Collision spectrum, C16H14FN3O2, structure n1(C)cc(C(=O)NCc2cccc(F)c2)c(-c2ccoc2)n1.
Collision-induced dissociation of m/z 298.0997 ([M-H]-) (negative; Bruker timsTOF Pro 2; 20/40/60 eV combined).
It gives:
m/z, norm. int.
104.0378, 110
132.0328, 91
146.0360, 104
147.0562, 196
174.0311, 93
189.0547, 1000
254.0736, 39
298.1000, 258
Collision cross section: 173.1
